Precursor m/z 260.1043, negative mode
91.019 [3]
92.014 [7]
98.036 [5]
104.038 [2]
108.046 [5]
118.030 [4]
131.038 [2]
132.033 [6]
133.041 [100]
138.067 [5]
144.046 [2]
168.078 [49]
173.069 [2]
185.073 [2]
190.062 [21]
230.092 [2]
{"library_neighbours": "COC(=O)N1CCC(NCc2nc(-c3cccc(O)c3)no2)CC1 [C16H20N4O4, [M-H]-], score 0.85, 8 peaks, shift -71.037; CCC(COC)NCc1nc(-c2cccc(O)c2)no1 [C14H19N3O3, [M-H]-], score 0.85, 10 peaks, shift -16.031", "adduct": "[M-H]-", "formula": "C13H15N3O3", "fragments": "190.062 C9H8N3O2-, 168.078 C7H10N3O2-, 133.041 C7H5N2O-", "name": "3-(5-{[(oxolan-3-yl)amino]methyl}-1,2,4-oxadiazol-3-yl)phenol", "smiles": "Oc1cccc(-c2noc(CNC3CCOC3)n2)c1", "instrument": "Bruker timsTOF Pro 2", "collision_energy": "40 eV", "ccs": "164.2"}
